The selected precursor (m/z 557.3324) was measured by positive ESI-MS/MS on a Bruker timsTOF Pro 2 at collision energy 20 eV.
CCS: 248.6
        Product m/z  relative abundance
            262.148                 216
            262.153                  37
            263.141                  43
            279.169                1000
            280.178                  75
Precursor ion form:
[2M+H]+
What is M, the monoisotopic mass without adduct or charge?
278.1630
Deduce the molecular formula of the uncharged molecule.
C15H22N2O3
Fragment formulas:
279.169 C15H23N2O3+; 263.141 C14H19N2O3+
2D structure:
NCc1ccc(C(=O)N2CCC(C3CCOCC3)C2)o1
